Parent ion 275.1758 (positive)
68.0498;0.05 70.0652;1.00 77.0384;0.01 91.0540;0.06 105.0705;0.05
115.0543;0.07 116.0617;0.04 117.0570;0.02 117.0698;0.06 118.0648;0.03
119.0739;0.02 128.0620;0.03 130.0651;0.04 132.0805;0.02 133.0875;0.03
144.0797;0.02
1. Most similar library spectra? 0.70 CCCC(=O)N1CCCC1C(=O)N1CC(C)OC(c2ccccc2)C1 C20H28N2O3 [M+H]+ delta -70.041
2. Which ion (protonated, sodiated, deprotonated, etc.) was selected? [M+H]+
3. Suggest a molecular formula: C16H22N2O2
4. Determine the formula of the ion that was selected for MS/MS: C16H23N2O2+
5. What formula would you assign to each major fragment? 117.0698 C9H9+, 115.0543 C9H7+, 91.0540 C7H7+, 70.0652 C4H8N+, 68.0498 C4H6N+
6. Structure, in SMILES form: Cc1ccccc1C1CN(C(=O)C2CCCN2)CCO1
7. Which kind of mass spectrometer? Bruker timsTOF Pro 2
8. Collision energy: 60 eV
9. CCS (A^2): 161.8
